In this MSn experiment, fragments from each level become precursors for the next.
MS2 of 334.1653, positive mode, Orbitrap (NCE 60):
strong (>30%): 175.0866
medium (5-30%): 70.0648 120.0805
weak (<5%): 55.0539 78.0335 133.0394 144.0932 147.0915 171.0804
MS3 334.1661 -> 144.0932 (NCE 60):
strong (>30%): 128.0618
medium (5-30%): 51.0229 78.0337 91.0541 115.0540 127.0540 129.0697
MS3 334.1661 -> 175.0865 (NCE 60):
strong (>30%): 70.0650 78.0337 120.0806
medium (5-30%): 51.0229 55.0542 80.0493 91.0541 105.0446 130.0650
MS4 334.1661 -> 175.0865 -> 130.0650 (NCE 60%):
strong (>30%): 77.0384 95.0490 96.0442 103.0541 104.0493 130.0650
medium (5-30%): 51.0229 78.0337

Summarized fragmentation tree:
C19H20N5O+ -(C9H9N3)-> C10H11N2O+ -(CH3NO)-> C9H8N+
Which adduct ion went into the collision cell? [M+H]+. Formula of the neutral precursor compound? C19H19N5O. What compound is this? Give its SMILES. C1CCCN1c1ccc(C(=O)Nc2cccc(-c3ccn[nH]3)c2)cn1.
